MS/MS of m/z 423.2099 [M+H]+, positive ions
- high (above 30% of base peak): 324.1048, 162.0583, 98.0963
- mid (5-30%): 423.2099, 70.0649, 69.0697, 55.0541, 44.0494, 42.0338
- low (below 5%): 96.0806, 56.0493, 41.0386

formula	C17H34N4O4S2
precursor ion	C17H35N4O4S2+
fragments	324.1048 C11H22N3O4S2+; 162.0583 C6H12NO2S+; 98.0963 C6H12N+
groups	sulfonamide
smiles	O=S(=O)(N1CCCCCC1)N1CCCN(S(=O)(=O)N2CCCCCC2)CC1
instrument	Orbitrap ID-X, MSn scans merged into one pseudo-MS2
collision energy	stepped or merged NCE 20/30/40/60
